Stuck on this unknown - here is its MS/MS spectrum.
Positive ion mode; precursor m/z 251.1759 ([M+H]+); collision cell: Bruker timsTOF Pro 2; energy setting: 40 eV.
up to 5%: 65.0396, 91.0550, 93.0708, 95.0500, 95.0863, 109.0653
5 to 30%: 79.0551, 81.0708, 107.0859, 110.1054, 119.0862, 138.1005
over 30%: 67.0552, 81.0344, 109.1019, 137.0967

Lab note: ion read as [M+H]+, so M = 251.1759 - 1.0073 = 250.1686 Da.
The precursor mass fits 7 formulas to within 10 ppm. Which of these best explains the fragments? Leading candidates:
C7H22N8S -0.8 ppm, 10%
C14H22N2O2 +2.0 ppm, 87%
C11H23FN2O3 -2.6 ppm, 1%
C12H27O3P -4.6 ppm, 0%
C7H19FN8O +8.1 ppm, 44%
Alternative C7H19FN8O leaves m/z 109.1019 unexplained; C14H22N2O2 annotates it as C8H13+.
Highest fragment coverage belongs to C14H22N2O2, which deviates by +2.0 ppm and has RDBE 5.
Main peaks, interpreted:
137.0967 C9H13O+, loss of C5H10N2O
119.0862 C9H11+, loss of C5H12N2O2
109.1019 C8H13+, loss of C6H10N2O2
107.0859 C8H11+, loss of C6H12N2O2
95.0500 C6H7O+, loss of C8H16N2O
81.0708 C6H9+, loss of C8H14N2O2
81.0344 C5H5O+, loss of C9H18N2O
79.0551 C6H7+, loss of C8H16N2O2
67.0552 C5H7+, loss of C9H16N2O2
Compound: CN(C(=O)C1=CCC(C)(C)CC1)C1CCNC1=O; Formula: C14H22N2O2
